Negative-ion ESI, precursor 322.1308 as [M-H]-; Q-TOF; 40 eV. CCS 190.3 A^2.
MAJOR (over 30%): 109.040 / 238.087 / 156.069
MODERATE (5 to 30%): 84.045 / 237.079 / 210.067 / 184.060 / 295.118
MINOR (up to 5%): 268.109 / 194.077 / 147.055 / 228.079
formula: C17H17N5O2
smiles: Cc1cnn(-c2ccc(C(=O)NCc3nnc(C4CC4)o3)cc2)c1
name: N-[(5-cyclopropyl-1,3,4-oxadiazol-2-yl)methyl]-4-(4-methyl-1H-pyrazol-1-yl)benzamide
